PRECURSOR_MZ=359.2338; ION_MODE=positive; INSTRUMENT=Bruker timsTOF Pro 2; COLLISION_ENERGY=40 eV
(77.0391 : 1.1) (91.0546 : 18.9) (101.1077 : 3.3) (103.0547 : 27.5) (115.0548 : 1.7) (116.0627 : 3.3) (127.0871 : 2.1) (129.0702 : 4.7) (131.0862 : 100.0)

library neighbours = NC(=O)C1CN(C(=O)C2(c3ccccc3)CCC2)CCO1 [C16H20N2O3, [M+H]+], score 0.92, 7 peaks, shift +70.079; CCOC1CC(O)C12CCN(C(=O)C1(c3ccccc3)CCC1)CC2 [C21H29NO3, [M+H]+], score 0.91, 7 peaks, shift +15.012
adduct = [M+H]+
neutral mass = 358.2256
formula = C21H30N2O3
rdbe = 8
smiles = CC(C)COC(=O)N1CCCN(C(=O)C2(c3ccccc3)CCC2)CC1
